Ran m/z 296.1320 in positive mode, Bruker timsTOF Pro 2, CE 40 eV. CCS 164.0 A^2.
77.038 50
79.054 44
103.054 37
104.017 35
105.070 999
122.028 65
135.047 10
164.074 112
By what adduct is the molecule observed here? [M+H]+. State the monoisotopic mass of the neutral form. 295.1242. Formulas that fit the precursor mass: C15H21NO3S (+1.7 ppm), C12H22FNO4S (-2.1 ppm), C13H23F2NS2 (+2.5 ppm), C12H19F2NO5 (+5.4 ppm), C12H25NO3S2 (-9.7 ppm); 21 CHNOPSFCl formulas within 10 ppm. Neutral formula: C15H21NO3S. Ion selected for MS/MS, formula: C15H22NO3S+. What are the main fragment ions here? 164.074 C6H14NO2S+, 122.028 C3H8NO2S+, 105.070 C8H9+. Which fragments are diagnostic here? 77.038 = phenyl. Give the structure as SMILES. Cc1cccc(CC(=O)N2CCC(C)S(=O)(=O)CC2)c1.
